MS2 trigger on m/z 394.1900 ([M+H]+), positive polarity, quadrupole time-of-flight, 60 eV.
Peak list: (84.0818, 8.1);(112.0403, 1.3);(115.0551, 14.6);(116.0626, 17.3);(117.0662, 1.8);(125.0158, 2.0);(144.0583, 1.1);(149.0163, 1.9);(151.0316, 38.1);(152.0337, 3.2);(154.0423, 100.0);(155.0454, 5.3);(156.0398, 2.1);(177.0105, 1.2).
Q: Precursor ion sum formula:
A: C20H29ClN3O3+
Q: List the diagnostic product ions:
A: 84.0818 = tetrahydropyridinium (piperidine type)
Q: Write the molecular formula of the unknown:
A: C20H28ClN3O3
Q: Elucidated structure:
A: CN1C(=O)CC(C(=O)N2CCC(OCCCN)CC2)C1c1cccc(Cl)c1
